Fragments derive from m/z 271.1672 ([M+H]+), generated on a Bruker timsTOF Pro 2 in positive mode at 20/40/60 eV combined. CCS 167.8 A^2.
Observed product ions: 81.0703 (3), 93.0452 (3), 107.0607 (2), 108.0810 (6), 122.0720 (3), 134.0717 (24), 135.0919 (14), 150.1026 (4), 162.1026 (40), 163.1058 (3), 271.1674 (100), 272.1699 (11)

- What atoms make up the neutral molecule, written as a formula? C14H18N6
- SMILES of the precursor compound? Cc1nc(C2CN(c3ncnc4c3CCCC4)C2)n[nH]1
